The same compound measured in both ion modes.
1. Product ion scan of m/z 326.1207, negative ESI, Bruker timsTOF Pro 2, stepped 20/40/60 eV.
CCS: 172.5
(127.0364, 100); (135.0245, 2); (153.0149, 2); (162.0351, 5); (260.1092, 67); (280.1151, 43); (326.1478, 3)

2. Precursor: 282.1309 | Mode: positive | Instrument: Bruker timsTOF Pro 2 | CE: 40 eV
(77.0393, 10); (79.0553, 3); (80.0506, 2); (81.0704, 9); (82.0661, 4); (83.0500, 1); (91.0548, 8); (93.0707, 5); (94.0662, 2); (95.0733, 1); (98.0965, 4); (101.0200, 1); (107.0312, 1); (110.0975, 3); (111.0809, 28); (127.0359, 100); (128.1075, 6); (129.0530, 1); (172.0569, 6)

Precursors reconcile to 281.1225 from 326.1207 as [M+HCOO]-, 281.1236 from 282.1309 as [M+H]+.
1. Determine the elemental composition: C15H17F2NO2
2. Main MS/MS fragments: from the [M+H]+ precursor, 172.0569 C8H8F2NO+, 128.1075 C7H14NO+, 127.0359 C7H5F2+, 111.0809 C7H11O+, 81.0704 C6H9+
3. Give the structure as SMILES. O=C(Cc1cccc(F)c1F)NC1CC12CCOCC2
4. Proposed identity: 2-(2,3-difluorophenyl)-N-{6-oxaspiro[2.5]octan-1-yl}acetamide
